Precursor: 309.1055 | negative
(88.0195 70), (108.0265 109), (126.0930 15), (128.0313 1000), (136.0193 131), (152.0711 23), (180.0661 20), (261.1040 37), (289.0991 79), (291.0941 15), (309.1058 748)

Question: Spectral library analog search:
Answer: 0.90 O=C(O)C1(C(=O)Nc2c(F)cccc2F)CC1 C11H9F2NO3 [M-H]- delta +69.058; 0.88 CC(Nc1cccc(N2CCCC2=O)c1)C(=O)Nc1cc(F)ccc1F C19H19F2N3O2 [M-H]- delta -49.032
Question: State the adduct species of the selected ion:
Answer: [M-H]-
Question: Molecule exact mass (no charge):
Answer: 310.1129
Question: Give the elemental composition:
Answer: C15H16F2N2O3
Question: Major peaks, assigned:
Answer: 289.0991 C15H14FN2O3-, 261.1040 C14H14FN2O2-, 128.0313 C6H4F2N-, 88.0195 C6H2N-
Question: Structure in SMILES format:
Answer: CC1OC2(C)CC1(NC(=O)C(=O)Nc1cccc(F)c1F)C2
Question: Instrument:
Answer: Bruker timsTOF Pro 2
Question: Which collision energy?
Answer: stepped 20/40/60 eV
Question: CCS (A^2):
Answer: 173.0
